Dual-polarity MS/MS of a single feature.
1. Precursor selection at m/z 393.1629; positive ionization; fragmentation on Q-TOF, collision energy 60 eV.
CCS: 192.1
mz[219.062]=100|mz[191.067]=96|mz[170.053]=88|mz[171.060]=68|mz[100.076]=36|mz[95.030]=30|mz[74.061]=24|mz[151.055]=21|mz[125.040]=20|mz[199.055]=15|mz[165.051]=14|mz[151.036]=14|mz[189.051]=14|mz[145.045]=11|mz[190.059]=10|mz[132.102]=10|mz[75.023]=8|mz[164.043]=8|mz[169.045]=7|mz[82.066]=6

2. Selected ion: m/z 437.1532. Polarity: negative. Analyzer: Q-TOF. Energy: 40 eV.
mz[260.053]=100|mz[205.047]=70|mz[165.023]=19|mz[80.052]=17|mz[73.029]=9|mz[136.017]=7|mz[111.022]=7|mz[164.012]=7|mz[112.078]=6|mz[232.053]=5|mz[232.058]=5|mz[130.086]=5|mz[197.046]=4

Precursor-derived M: 392.1556 from 393.1629 as [M+H]+; 392.1550 from 437.1532 as [M+HCOO]-.
1. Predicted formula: C20H22F2N2O4
2. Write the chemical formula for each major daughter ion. from the [M+HCOO]- precursor, 260.053 C14H8F2NO2-; 232.058 C13H8F2NO-; 205.047 C12H7F2O-; 112.078 C6H10NO-; 73.029 C3H5O2-
3. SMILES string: COCC1CN(C(=O)NCc2ccc(Oc3ccccc3F)c(F)c2)CCO1
